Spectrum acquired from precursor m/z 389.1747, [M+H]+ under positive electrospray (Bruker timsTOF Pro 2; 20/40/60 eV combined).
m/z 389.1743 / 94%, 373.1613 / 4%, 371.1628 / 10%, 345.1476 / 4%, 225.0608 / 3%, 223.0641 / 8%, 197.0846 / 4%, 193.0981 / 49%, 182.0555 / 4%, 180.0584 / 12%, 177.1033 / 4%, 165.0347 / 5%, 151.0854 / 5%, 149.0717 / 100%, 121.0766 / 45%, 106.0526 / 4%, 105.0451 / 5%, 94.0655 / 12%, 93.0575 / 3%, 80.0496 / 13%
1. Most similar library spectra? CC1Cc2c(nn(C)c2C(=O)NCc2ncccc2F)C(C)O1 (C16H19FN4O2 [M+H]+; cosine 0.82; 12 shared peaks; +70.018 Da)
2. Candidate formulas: C20H25ClN4O2 (+2.1 ppm), C13H27F3N6S2 (-4.2 ppm), C10H22F6N6O3 (+4.3 ppm); 107 CHNOPSFCl formulas within 10 ppm
3. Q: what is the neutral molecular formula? C20H25ClN4O2
4. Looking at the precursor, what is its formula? C20H26ClN4O2+
5. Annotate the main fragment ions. 180.0584 C10H11ClN+, 149.0717 C8H9N2O+, 121.0766 C7H9N2+, 94.0655 C6H8N+, 80.0496 C5H6N+
6. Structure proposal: CC1Cc2c(nn(C)c2C(=O)N2CCC(c3ccc(Cl)cn3)CC2)C(C)O1
